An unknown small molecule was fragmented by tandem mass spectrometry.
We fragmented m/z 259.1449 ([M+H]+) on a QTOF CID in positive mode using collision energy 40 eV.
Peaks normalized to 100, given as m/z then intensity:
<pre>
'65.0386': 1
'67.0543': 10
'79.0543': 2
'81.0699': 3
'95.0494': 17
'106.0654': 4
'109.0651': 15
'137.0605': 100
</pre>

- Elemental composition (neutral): C15H18N2O2
- Please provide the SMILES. Cc1oc(C)c(C(=O)NC(C)c2ccccn2)c1C
